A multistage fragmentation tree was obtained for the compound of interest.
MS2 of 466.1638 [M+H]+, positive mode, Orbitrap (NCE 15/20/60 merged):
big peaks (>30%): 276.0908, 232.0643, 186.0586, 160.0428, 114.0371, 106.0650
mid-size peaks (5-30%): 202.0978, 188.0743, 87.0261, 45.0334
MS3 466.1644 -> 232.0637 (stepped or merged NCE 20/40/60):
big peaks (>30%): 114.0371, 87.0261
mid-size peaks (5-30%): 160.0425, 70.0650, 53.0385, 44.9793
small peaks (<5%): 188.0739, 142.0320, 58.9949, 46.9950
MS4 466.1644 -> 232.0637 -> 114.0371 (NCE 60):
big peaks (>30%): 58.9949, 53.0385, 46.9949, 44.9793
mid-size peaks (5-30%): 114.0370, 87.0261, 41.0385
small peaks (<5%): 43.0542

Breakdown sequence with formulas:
C21H28N3O7S+ -(C12H14N2O3)-> C9H14NO4S+ -(C4H6O4)-> C5H8NS+
What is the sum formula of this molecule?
C21H27N3O7S
Proposed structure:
CCOC(=O)OC(C)OC(=O)C1N2C(=O)C(NC(=O)C(N)c3ccccc3)C2SC1(C)C
Compound:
bacampicillin
